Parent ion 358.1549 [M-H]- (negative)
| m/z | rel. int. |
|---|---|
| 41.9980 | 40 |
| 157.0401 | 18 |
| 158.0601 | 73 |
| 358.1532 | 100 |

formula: C22H21N3O2
fragments: 158.0601 C10H8NO-, 157.0401 C9H5N2O-, 41.9980 CNO-
smiles: CC(C)n1ccc2c(NC(=O)c3cn(C)c(=O)c4ccccc34)cccc21
instrument: Orbitrap ID-X, MSn scans merged into one pseudo-MS2
collision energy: NCE 20/30/40/60 merged
